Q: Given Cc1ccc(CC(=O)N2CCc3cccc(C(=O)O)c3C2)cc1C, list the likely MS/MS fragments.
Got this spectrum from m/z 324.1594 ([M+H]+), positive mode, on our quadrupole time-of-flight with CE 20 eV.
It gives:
- >30%: 160.0762, 324.1602
- 5-30%: 178.0868, 306.1495
- <5%: 119.0860
Ion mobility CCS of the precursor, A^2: 181.1
